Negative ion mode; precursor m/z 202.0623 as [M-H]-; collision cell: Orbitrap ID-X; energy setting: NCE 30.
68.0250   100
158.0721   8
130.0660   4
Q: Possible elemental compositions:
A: C10H9N3O2 (+0.5 ppm), C7H13ClF3N (+3.5 ppm), C5H10ClN7 (+4.7 ppm); 4 CHNOPSFCl formulas within 5 ppm
Q: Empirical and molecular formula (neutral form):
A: C10H9N3O2
Q: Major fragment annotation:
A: 158.0721 C9H8N3-, 68.0250 C2H2N3-
Q: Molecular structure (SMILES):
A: O=C(O)c1cccc(Cn2ccnn2)c1
